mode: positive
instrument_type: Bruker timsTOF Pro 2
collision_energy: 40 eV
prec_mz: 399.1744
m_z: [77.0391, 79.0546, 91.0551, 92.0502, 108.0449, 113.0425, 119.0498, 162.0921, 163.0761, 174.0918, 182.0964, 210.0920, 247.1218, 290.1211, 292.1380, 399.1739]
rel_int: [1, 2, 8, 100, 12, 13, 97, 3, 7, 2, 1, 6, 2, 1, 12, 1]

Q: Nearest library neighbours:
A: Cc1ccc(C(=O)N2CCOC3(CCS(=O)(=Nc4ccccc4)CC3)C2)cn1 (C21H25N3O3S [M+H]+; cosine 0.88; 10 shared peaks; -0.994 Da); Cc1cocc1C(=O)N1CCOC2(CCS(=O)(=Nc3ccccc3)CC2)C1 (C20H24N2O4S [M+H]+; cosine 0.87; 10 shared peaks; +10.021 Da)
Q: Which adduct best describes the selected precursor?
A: [M+H]+
Q: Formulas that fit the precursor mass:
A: C15H32ClN4O2PS (-0.2 ppm), C22H26N2O3S (+1.8 ppm), C21H31ClO3S (-2.8 ppm), C14H25ClF2N6O3 (+6.7 ppm); 117 CHNOPSFCl formulas within 10 ppm
Q: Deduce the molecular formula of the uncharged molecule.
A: C22H26N2O3S
Q: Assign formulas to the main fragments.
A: 119.0498 C8H7O+; 108.0449 C6H6NO+; 92.0502 C6H6N+
Q: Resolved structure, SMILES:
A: Cc1ccc(C(=O)N2CCOC3(CCS(=O)(=Nc4ccccc4)CC3)C2)cc1
